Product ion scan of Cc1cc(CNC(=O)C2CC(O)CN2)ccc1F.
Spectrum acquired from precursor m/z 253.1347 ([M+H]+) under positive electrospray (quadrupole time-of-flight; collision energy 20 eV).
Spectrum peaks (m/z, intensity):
Large, above 30% of base peak:
86.060 [C4H8NO+],123.061 [C8H8F+],253.135 [C13H18FN2O2+]
Medium, 5-30%:
208.114 [C12H15FNO+]
Small, below 5%:
68.050 [C4H6N+]
